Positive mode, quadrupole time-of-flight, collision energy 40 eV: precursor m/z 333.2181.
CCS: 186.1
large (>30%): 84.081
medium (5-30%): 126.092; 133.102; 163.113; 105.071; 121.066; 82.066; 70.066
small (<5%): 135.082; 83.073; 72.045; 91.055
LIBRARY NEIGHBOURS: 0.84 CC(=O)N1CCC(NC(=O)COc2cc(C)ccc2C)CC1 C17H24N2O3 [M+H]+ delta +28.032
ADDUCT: [M+H]+
CANDIDATE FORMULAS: C12H28N8OS (+0.4 ppm), C19H28N2O3 (+2.5 ppm), C17H30F2N2S (+3.2 ppm), C14H29ClN6O (+5.1 ppm), C17H27F3N2O (+9.9 ppm); 19 CHNOPSFCl formulas within 10 ppm
FORMULA: C19H28N2O3
DIAGNOSTIC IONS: 91.055 = benzyl/tropylium, 84.081 = tetrahydropyridinium (piperidine type)
NAME: N-(1-acetylpiperidin-4-yl)-2-[2-methyl-5-(propan-2-yl)phenoxy]acetamide
SMILES: C1(NC(=O)COc2cc(C(C)C)ccc2C)CCN(C(C)=O)CC1
